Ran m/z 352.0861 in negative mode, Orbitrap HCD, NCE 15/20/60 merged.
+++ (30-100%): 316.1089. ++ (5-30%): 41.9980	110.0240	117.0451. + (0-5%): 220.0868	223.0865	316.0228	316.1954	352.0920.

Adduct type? [M+Cl]-
Q: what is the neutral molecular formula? C19H15N3O2
What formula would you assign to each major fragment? 316.1089 C19H14N3O2-, 41.9980 CNO-
What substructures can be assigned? amide; benzene ring; furan; imidazole
Top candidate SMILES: O=C(NC(c1ccccc1)c1nc2ccccc2[nH]1)c1ccco1
